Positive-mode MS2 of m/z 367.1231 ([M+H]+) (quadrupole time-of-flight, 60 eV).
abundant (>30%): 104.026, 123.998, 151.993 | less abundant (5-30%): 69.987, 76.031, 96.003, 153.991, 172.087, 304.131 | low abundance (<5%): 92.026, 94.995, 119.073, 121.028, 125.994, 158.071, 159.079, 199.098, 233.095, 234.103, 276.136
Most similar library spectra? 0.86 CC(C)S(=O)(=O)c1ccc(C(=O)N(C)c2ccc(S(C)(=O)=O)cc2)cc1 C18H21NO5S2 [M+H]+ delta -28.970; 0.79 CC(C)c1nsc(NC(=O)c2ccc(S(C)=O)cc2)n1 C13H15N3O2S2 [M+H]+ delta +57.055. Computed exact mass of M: 366.1150. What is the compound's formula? C19H18N4O2S. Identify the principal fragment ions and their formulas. 104.026 C5H2N3+, 96.003 C5H4S+, 76.031 C6H4+. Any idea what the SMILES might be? CS(=O)c1ccc(C(=O)N2CCn3c(nnc3-c3ccccc3)C2)cc1.
